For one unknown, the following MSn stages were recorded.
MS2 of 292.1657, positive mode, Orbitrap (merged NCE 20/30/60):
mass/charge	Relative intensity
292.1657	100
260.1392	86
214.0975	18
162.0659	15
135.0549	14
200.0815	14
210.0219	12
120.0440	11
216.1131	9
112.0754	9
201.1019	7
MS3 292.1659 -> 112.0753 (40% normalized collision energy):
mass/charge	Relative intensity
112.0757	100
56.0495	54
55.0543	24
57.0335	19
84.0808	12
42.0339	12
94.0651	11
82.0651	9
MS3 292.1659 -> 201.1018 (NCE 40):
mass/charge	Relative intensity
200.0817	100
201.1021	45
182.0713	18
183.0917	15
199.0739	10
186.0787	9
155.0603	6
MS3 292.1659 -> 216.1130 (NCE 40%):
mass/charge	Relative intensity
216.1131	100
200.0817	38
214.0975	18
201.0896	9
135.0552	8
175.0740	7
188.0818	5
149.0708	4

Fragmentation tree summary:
C15H22N3O3+ -(C9H12N2O2)-> C6H10NO+
C15H22N3O3+ -(C3H9NO2)-> C12H13N2O+
C15H22N3O3+ -(C3H8O2)-> C12H14N3O+
Fragmented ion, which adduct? [M+H]+. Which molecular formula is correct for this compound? C15H21N3O3. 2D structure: COC1(CNc2cc(C)nc3onc(C)c23)CCOCC1.
